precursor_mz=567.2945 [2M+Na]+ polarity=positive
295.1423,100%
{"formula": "C16H20N2O2", "instrument": "Bruker timsTOF Pro 2", "collision_energy": "60 eV", "ccs": "240.0"}
